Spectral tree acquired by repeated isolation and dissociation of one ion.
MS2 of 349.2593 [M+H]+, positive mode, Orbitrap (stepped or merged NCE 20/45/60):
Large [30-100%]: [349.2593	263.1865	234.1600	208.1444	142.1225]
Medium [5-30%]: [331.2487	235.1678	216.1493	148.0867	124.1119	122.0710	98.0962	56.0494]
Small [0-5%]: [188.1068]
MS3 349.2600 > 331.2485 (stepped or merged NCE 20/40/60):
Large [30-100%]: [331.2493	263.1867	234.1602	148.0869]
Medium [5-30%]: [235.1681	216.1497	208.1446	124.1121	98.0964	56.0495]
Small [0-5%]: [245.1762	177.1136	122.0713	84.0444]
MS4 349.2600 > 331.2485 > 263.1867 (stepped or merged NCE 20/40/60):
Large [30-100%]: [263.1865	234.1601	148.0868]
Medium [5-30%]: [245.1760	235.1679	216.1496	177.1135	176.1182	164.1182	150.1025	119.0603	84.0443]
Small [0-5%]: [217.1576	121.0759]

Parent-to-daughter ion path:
C19H33N4O2+ -(H2O)-> C19H31N4O+ -(C5H8)-> C14H23N4O+
1. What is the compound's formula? C19H32N4O2
2. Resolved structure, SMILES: Cc1cc(N2CCC(C)(O)CC2)nc(C(C)N2CCC(C)(O)CC2)n1
